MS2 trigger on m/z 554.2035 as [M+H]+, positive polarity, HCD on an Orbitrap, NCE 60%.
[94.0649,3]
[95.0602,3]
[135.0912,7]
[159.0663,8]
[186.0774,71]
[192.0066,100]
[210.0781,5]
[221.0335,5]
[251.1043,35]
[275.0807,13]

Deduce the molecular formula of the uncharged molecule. C26H23F4N9O
MS2 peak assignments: 275.0807 C12H11F4N2O+, 192.0066 C7H2F4NO+, 186.0774 C9H8N5+
To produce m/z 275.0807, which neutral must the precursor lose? C14H13N7
Which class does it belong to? Organoheterocyclic compounds > Pyridines and derivatives > Pyridinecarboxylic acids and derivatives
Best-matching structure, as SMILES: N#CCC1(n2cc(-c3ncnc4[nH]ccc34)cn2)CN(C2CCN(C(=O)c3ccnc(C(F)(F)F)c3F)CC2)C1
What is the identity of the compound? Itacitinib
